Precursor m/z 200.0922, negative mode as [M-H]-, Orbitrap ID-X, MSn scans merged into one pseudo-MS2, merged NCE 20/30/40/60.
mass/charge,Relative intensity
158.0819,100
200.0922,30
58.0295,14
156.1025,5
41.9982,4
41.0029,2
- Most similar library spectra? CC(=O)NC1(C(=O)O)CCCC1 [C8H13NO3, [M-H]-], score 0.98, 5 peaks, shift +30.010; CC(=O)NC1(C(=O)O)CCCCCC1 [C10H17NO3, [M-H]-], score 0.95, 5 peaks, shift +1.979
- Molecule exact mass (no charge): 201.1001
- What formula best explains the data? C9H15NO4
- Formula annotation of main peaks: 158.0819 C7H12NO3-; 156.1025 C8H14NO2-; 58.0295 C2H4NO-; 41.9982 CNO-
- Marker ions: 41.9982 = cyanate
- Canonical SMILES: CC(=O)NC(C(=O)O)C1CCOCC1
